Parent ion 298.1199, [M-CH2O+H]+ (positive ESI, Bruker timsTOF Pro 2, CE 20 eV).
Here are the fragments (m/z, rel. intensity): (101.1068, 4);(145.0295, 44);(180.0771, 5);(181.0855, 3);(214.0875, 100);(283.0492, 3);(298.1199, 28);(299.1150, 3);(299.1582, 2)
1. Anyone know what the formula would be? C17H17N3O4
2. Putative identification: 5-[(2R,4R)-1-(1-benzofuran-2-carbonyl)-4-methoxypyrrolidin-2-yl]-3-methyl-1,2,4-oxadiazole
3. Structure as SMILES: COC1CC(c2nc(C)no2)N(C(=O)c2cc3ccccc3o2)C1
